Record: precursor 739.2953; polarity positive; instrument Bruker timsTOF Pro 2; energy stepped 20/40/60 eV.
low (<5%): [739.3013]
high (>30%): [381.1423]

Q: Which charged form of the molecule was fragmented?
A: [2M+Na]+
Q: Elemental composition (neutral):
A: C19H22N2O5
